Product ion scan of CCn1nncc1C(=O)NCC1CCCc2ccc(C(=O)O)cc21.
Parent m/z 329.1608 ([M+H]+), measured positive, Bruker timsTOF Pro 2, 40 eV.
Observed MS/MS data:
strong (>30%): 117.071 [C9H9+] 129.070 [C10H9+] 143.086 [C11H11+] 145.102 [C11H13+] 171.082 [C12H11O+] 172.112 [C12H14N+] 214.087 [C13H12NO2+] 237.103
CCS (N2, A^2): 176.9
